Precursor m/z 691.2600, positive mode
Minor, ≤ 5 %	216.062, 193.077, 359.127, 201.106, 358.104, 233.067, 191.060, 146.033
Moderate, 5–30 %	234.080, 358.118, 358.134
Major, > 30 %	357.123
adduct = [2M+Na]+
formula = C17H22N2O3S
fragments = 201.106 C9H17N2OS+, 193.077 C8H14N2NaS+
groups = amide, methoxy, benzene ring, thiazole
smiles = CCc1nc(CCNC(=O)COc2ccccc2OC)sc1C
instrument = Bruker timsTOF Pro 2
collision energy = 60 eV
ccs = 272.9
